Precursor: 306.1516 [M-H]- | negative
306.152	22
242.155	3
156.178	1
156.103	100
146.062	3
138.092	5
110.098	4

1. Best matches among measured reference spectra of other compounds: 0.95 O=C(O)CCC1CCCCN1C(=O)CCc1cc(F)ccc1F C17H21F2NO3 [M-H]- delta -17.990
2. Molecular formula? C17H22FNO3
3. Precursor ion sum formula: C17H21FNO3-
4. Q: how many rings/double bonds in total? 7
5. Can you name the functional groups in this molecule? carboxylic acid, amide, benzene ring, piperidine, aryl fluoride
6. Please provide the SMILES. CC(C(=O)N1CCCCC1CCC(=O)O)c1ccccc1F
7. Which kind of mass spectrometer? Bruker timsTOF Pro 2
8. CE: 20/40/60 eV combined
9. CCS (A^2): 172.6
